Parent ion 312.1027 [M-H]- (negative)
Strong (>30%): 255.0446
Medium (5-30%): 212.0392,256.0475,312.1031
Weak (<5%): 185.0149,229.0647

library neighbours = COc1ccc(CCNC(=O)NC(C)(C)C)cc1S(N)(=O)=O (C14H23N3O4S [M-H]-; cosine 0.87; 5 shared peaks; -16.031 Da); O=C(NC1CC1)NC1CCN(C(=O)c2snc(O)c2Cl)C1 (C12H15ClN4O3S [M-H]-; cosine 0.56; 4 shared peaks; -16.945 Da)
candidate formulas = C13H19N3O4S (+1.1 ppm), C11H21F2N3OS2 (+1.8 ppm), C13H17ClFN5O (-1.9 ppm), C15H21Cl2N3 (-4.1 ppm), C12H24ClNO4S (-4.7 ppm); 47 CHNOPSFCl formulas within 10 ppm
formula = C13H19N3O4S
fragments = 255.0446 C10H11N2O4S-; 212.0392 C9H10NO3S-
smiles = C=CCNC(=O)NCCc1ccc(OC)c(S(N)(=O)=O)c1
instrument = Bruker timsTOF Pro 2
collision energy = 20 eV
ccs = 167.3
